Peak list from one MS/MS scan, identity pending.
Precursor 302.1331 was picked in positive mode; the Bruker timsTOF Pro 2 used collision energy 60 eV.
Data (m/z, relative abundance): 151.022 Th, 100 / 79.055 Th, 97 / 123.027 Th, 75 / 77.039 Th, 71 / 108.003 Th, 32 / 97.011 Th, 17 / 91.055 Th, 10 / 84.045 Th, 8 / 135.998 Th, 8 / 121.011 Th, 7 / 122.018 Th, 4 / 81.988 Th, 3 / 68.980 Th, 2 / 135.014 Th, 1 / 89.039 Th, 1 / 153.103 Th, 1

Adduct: [M+H]+
Formula: C16H19N3OS
Smiles: CSc1ccc(C(=O)Nc2cc(C)nc(C(C)C)n2)cc1
